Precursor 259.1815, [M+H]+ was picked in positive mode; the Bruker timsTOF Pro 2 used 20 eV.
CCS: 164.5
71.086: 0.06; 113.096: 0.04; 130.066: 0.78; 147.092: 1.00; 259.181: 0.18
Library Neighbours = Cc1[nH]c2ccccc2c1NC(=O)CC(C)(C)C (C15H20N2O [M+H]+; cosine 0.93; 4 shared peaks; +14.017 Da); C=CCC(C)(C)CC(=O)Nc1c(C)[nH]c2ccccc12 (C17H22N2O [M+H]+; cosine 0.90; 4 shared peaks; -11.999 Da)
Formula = C16H22N2O
Smiles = CCC(C)(C)CC(=O)Nc1c(C)[nH]c2ccccc12
